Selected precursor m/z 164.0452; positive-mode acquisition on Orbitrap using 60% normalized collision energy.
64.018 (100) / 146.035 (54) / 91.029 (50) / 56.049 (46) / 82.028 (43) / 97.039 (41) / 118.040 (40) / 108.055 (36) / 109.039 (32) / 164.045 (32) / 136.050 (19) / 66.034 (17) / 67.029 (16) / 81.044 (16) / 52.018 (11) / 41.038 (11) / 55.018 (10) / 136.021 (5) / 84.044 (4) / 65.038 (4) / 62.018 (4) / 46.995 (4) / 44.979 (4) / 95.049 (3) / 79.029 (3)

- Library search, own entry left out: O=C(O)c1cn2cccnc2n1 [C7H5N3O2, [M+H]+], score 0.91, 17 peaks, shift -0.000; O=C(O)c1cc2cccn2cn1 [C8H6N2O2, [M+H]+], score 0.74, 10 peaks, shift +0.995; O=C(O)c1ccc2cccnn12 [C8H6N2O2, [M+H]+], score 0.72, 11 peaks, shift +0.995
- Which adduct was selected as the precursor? [M+H]+
- Determine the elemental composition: C7H5N3O2
- What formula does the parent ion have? C7H6N3O2+
- Write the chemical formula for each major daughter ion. 146.035 C7H4N3O+; 136.050 C6H6N3O+; 118.040 C6H4N3+
- Functional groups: carboxylic acid, pyrazole, pyrimidine
- Can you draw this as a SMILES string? n12cccnc1c(C(=O)O)cn2
